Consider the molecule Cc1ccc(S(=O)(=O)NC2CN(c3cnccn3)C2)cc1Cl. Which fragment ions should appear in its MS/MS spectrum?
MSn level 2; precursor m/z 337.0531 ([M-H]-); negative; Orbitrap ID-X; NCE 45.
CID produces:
mz,intensity
63.9619,285
64.9697,221
93.0453,36
120.0561,113
125.0157,114
139.0314,158
166.0058,29
166.0422,46
188.9775,340
196.9701,25
203.9883,127
214.9805,24
230.0040,999
337.0522,30
